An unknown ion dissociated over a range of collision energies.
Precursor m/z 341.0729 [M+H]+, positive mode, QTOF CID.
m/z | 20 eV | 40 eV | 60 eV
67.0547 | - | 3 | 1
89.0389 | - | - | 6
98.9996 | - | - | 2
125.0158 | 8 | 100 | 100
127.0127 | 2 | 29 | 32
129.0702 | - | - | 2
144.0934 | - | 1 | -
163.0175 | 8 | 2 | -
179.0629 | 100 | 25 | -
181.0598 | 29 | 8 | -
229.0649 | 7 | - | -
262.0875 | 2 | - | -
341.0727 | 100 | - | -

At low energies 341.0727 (C15H18ClN2O3S+) dominates the spectrum; 125.0158 (C7H6Cl+) does so at high energies.
{"fragments": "179.0629 C11H12Cl+; 125.0158 C7H6Cl+", "formula": "C15H17ClN2O3S", "smiles": "CS(=O)(=O)Cc1noc(C2(c3ccc(Cl)cc3)CCCC2)n1"}
